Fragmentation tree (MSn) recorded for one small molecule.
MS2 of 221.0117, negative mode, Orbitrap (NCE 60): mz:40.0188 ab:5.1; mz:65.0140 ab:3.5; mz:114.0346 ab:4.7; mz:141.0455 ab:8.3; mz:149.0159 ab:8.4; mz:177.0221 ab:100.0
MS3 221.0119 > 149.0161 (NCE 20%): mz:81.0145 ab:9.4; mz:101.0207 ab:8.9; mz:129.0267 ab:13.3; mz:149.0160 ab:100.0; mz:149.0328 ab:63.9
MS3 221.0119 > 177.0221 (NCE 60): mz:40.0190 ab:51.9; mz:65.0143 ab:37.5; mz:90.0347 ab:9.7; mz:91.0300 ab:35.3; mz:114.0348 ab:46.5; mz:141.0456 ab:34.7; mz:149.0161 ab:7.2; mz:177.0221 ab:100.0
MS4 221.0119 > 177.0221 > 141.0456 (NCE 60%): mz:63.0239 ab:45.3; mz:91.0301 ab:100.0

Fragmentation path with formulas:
C10H6ClN2O2- -(CO2)-> C9H6ClN2- -(ClH)-> C9H5N2-
{"adduct": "[M-H]-", "formula": "C10H7ClN2O2", "smiles": "O=C(O)c1cn[nH]c1-c1ccc(Cl)cc1"}
